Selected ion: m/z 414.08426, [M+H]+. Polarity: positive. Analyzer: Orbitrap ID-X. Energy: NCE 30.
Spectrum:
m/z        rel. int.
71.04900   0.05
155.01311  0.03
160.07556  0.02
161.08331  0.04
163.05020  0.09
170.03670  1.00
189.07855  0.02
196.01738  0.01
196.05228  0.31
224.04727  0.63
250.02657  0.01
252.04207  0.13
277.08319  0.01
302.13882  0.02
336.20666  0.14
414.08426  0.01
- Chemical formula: C20H16ClN3O5
- Resolved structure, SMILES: COc1ccc(Cl)cc1N1CC(c2nc(-c3ccc4c(c3)OCO4)no2)CC1=O
